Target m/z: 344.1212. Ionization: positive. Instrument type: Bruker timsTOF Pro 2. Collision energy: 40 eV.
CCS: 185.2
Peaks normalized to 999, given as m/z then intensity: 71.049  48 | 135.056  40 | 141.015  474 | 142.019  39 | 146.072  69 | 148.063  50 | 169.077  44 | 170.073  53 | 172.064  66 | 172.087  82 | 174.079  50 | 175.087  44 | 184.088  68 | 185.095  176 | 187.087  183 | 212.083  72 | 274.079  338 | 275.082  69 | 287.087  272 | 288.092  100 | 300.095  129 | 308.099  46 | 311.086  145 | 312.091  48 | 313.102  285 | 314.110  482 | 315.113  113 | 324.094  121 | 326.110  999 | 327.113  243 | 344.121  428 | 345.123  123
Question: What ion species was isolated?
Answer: [M+H]+
Question: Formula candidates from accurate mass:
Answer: C13H27ClNO3PS (+0.4 ppm), C12H20ClF6NO (+0.5 ppm), C13H18F5N3S (-0.7 ppm), C18H15F2N3O2 (+2.0 ppm), C24H13N3 (+8.7 ppm); 72 CHNOPSFCl formulas within 10 ppm
Question: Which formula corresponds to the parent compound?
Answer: C18H15F2N3O2
Question: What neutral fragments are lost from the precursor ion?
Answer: H2O (water) to 326.110, CH2O (formaldehyde) to 314.110
Question: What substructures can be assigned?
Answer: amide; benzene ring; imidazole; aryl fluoride
Question: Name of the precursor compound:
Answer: 2,6-difluoro-N-[2-(oxolan-2-yl)-1H-1,3-benzodiazol-5-yl]benzamide
Question: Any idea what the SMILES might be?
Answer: O=C(Nc1ccc2[nH]c(C3CCCO3)nc2c1)c1c(F)cccc1F
